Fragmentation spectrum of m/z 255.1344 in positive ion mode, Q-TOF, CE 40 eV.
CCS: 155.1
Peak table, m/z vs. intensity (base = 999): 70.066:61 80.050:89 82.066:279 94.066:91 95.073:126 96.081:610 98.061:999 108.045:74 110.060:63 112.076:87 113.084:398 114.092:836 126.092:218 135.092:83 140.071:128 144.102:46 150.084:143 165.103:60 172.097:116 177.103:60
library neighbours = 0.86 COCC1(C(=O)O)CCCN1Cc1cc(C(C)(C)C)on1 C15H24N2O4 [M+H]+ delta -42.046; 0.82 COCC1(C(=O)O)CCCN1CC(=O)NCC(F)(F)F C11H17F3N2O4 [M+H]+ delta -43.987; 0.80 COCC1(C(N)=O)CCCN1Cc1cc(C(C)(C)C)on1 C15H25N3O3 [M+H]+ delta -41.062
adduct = [M+H]+
neutral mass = 254.1267
formula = C12H18N2O4
rdbe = 5
smiles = COCC1(C(=O)O)CCCN1Cc1cc(C)on1
